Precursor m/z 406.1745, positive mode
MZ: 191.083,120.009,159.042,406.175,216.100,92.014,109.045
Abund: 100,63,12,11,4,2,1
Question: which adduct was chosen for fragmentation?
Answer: [M+H]+
Question: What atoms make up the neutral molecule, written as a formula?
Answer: C21H22F3N3O2
Question: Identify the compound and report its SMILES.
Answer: O=C(c1cc(C(=O)N(Cc2ccc(C(F)(F)F)cc2)C2CC2)c[nH]1)N1CCCC1
Question: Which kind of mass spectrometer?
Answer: Bruker timsTOF Pro 2
Question: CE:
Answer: 20/40/60 eV combined
Question: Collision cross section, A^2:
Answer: 196.0
